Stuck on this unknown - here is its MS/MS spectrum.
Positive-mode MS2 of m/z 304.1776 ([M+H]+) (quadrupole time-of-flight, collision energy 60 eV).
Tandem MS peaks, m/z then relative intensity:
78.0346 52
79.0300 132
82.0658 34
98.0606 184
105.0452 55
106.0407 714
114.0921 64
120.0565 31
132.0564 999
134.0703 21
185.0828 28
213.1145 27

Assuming [M+H]+, subtracting the adduct gives 304.1776 - 1.0073 = 303.1703 Da for the neutral.
14 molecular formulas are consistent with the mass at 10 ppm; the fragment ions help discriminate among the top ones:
C12H22FN5O3 -1.1 ppm, 97%
C15H21N5O2 +2.6 ppm, 100%
C13H26N3O3P -2.8 ppm, 24%
C10H21F4N5O +6.9 ppm, 42%
C10H19F2N9 -9.3 ppm, 53%
Fragment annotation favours C15H21N5O2, with a +2.6 ppm error and RDBE of 8.
Product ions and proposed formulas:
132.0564 C7H6N3+, loss of C8H16N2O2
114.0921 C6H12NO+, loss of C9H10N4O
105.0452 C6H5N2+, loss of C9H17N3O2
98.0606 C5H8NO+, loss of C10H14N4O
78.0346 C5H4N+, loss of C10H18N4O2
This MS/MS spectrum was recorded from CNC(=O)C1(COC)CCCN1Cc1cn2cccnc2n1, which has the formula C15H21N5O2.
